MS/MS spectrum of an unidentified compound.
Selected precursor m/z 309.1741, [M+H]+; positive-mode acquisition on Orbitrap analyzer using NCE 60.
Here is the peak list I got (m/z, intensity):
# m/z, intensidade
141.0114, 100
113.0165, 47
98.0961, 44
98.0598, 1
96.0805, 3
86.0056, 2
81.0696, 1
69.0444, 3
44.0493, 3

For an [M+H]+ ion, the uncharged species has mass 309.1741 - 1.0073 = 308.1668 Da.
Formula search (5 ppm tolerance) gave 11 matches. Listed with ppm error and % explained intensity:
C14H26ClFN2O2 +0.5 ppm, 99%
C15H24N4OS -0.8 ppm, 100%
C13H26FN2O3P +1.0 ppm, 99%
C12H25FN4O2S -4.5 ppm, 51%
Result: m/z 86.0056 explained (C3H4NS+, C15H24N4OS); not explained (C14H26ClFN2O2).
C15H24N4OS is favoured by the fragmentation data (-0.8 ppm; RDBE 6).
Consistent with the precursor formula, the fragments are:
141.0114 C5H5N2OS+, loss of C10H20N2
113.0165 C4H5N2S+, loss of C11H20N2O
98.0961 C6H12N+, loss of C9H13N3OS
Suggested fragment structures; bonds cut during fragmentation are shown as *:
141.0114 *C(=O)c1cnc(NC)s1
113.0165 *c1cnc(NC)s1
Taken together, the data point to CNc1ncc(C(=O)N2CCCC(N3CCCC3)CC2)s1 (C15H24N4OS).
